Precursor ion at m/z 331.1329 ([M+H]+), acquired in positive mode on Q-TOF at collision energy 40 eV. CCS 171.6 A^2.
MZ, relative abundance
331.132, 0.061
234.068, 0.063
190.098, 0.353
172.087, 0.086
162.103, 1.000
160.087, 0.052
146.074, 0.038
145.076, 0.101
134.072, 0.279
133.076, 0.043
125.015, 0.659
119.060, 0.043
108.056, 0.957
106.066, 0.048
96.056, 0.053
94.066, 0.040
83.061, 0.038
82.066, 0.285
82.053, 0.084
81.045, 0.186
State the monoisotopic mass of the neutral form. 330.1247
What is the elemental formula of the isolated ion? C17H20ClN4O+
m/z 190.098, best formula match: C10H12N3O+
m/z 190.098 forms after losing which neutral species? C7H8ClN
What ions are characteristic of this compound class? 125.015 = chlorobenzyl
Identify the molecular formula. C17H19ClN4O
Sum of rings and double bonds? 10
Assigned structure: O=C(NCc1ccccc1Cl)C1CCN(c2cnccn2)CC1
